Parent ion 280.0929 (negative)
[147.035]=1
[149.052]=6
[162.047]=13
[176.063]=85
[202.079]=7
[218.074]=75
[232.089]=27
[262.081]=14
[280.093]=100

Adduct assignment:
[M-H]-
Possible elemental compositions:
C13H16FN3OS (+1.3 ppm), C8H11F4N7 (-3.7 ppm), C13H11N7O (-8.3 ppm); 25 CHNOPSFCl formulas within 10 ppm
Anyone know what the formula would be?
C13H16FN3OS
Determine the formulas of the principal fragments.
232.089 C12H11FN3O-, 218.074 C11H9FN3O-, 176.063 C9H7FN3-
Canonical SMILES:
CSCC(C)(O)CNc1ncnc2ccc(F)cc12
Which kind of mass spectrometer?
Bruker timsTOF Pro 2
CE:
20 eV
CCS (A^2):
161.4
